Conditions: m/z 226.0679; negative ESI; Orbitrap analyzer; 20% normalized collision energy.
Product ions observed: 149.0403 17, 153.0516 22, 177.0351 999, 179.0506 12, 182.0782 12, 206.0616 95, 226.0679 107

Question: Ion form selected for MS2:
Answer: [M-H]-
Question: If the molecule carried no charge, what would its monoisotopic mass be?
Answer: 227.0758
Question: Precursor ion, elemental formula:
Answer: C11H10F2NO2-
Question: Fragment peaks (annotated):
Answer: 206.0616 C11H9FNO2-; 177.0351 C10H6FO2-
Question: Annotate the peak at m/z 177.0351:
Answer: C10H6FO2-
Question: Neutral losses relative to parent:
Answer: FH (hydrogen fluoride) to 206.0616
Question: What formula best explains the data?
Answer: C11H11F2NO2
Question: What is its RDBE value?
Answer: 6
Question: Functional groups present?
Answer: carboxylic acid; secondary amine; benzene ring; pyrrolidine; aryl fluoride
Question: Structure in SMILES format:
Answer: O=C(O)C1CNCC1c1ccc(F)cc1F
Question: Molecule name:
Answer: (3S,4R)-4-(2,4-DIFLUOROPHENYL)PYRROLIDINE-3-CARBOXYLIC ACID
